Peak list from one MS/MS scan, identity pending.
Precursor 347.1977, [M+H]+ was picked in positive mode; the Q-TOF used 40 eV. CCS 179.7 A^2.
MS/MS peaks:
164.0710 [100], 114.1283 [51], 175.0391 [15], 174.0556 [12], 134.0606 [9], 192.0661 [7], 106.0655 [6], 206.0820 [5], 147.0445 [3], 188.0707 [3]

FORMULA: C19H26N2O4
SMILES: CC(=O)NC(Cc1ccc2c(c1)OCO2)C(=O)N1CCCCCCC1
